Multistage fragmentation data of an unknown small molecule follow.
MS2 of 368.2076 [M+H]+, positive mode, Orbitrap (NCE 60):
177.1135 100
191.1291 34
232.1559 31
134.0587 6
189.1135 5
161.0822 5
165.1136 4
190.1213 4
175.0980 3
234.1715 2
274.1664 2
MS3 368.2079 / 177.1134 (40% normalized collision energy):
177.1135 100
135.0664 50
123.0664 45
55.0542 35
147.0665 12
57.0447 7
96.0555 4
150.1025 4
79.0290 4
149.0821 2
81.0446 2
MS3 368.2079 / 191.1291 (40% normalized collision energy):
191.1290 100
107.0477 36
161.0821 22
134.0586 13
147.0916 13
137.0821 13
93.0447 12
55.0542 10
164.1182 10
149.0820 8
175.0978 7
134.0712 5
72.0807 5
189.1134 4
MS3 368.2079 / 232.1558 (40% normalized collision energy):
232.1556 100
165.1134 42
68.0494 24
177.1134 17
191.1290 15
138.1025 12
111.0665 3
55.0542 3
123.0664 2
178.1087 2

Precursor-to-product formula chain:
C20H26N5O2+, minus C11H13NO2 gives C9H13N4+
C20H26N5O2+, minus C10H11NO2 gives C10H15N4+
C20H26N5O2+, minus C8H8O2 gives C12H18N5+
{"formula": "C20H25N5O2", "name": "1-(4-{2-ETHYL-2H,3H-IMIDAZO[1,2-C]PYRIMIDIN-7-YL}PIPERAZIN-1-YL)-2-PHENOXYETHAN-1-ONE", "smiles": "CCC1CN2C=NC(N3CCN(C(=O)COc4ccccc4)CC3)=CC2=N1"}
